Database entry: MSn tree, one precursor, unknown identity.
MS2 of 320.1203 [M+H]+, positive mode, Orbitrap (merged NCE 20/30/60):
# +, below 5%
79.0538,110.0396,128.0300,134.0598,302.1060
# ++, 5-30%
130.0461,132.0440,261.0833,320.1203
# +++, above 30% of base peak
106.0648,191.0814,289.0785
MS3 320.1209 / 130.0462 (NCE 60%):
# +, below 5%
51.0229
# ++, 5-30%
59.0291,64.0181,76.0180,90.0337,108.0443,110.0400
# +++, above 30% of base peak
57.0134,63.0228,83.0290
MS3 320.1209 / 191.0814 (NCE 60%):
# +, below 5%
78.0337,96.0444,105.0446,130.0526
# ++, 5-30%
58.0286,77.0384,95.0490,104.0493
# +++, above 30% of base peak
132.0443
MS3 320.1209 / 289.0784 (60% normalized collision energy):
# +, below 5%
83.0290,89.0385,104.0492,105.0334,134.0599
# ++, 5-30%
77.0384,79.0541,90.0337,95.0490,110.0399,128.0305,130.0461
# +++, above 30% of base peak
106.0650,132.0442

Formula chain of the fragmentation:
C16H16F2N3O2+, minus C10H10N2O2 gives C6H6F2N+
C16H16F2N3O2+, minus C6H5F2N gives C10H11N2O2+
C16H16F2N3O2+, minus CH5N gives C15H11F2N2O2+
Question: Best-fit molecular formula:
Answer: C16H15F2N3O2
Question: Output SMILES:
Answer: CNC(=O)Cc1ccc(NC(=O)Nc2c(F)cccc2F)cc1
